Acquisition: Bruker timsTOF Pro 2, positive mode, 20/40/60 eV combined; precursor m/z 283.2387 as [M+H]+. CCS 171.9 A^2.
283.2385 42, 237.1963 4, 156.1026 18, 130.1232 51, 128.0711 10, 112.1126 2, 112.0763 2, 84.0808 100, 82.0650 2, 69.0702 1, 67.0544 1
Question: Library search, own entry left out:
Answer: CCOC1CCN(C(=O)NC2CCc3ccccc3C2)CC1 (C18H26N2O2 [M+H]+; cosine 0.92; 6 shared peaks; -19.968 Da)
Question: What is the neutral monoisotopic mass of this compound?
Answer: 282.2307
Question: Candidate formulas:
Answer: C16H30N2O2 (+2.5 ppm), C9H27FN8O (+7.9 ppm)
Question: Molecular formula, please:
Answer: C16H30N2O2
Question: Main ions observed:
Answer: 237.1963 C14H25N2O+, 156.1026 C8H14NO2+, 130.1232 C7H16NO+, 128.0711 C6H10NO2+, 84.0808 C5H10N+
Question: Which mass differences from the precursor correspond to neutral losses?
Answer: C2H6O (ethanol) to 237.1963
Question: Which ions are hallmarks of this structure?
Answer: 84.0808 = tetrahydropyridinium (piperidine type)
Question: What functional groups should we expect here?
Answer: urea, piperidine
Question: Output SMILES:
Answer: O=C(NCC1CCCC(C)C1)N1CCCC(OCC)C1
